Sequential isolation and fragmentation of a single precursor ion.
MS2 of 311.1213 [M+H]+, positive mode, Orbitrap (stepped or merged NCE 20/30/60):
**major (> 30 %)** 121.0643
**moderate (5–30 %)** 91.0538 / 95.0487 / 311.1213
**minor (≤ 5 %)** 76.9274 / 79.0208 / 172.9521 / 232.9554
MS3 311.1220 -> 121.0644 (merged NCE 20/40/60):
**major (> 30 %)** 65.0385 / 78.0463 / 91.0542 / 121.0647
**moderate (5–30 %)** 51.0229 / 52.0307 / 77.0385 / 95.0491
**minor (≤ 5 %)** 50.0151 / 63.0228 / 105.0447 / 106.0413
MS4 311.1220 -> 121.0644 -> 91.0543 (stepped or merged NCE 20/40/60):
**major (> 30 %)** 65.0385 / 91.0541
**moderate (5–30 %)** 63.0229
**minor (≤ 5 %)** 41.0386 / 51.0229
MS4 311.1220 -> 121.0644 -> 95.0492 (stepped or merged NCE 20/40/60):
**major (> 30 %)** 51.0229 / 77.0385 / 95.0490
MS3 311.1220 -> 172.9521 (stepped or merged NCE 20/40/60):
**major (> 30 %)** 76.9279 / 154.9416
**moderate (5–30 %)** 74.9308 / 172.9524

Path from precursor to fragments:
C18H19N2OS+ -(C10H10N2S)-> C8H9O+ -(CH2O)-> C7H7+
C18H19N2OS+ -(C10H10N2S)-> C8H9O+ -(C2H2)-> C6H7O+
formula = C18H18N2OS
smiles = COc1cccc(CSc2nc3c(cc2C#N)CCCC3)c1
